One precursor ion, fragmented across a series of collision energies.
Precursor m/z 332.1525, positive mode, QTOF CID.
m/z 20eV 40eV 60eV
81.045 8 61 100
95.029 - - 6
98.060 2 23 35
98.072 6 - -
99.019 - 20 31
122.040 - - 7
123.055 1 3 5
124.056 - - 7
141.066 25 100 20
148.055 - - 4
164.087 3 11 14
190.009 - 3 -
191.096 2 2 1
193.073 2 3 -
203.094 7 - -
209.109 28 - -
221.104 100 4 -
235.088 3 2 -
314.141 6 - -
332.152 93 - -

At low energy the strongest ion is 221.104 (C10H13N4O2+), but at high energy 81.045 (C4H5N2+) outgrows it.
Identify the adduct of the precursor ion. [M+H]+. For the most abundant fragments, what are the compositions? 221.104 C10H13N4O2+; 209.109 C11H14FN2O+; 164.087 C10H11FN+; 141.066 C6H9N2O2+; 99.019 C3H3N2O2+; 98.060 C5H8NO+; 81.045 C4H5N2+. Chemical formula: C16H18FN5O2. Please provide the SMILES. O=C1C(NC(=O)NCc2cc[nH]n2)CCCN1c1cccc(F)c1.
